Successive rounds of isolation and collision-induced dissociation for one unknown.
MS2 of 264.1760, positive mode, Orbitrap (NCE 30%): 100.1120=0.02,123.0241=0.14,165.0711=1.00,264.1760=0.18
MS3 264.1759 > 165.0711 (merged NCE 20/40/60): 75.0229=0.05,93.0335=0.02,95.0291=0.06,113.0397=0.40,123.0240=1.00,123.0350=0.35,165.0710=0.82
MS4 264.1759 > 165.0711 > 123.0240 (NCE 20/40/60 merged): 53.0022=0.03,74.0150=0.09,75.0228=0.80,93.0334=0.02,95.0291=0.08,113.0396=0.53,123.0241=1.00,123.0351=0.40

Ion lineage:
C16H23FNO+ -(C6H13N)-> C10H10FO+ -(C3H6)-> C7H4FO+
Which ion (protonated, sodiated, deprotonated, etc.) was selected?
[M+H]+
Formula:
C16H22FNO
What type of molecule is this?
Organic oxygen compounds > Organooxygen compounds > Carbonyl compounds
Give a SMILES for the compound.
CC1CCN(CCCC(=O)c2ccc(F)cc2)CC1
Annotated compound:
Melperone
